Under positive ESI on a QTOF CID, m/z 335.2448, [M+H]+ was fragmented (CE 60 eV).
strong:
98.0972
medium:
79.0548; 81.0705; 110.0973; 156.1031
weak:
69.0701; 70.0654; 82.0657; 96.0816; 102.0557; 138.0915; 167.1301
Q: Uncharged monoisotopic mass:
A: 334.2369
Q: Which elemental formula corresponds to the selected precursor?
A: C18H31N4O2+
Q: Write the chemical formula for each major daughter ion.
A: 156.1031 C8H14NO2+; 98.0972 C6H12N+; 81.0705 C6H9+
Q: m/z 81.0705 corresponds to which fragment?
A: C6H9+
Q: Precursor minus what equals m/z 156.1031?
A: C10H17N3
Q: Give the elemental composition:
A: C18H30N4O2
Q: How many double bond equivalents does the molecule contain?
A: 6
Q: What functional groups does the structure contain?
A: amide; piperidine
Q: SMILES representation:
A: CCC1CCCCC1OCC(=O)N1CCCC(Cn2cncn2)C1
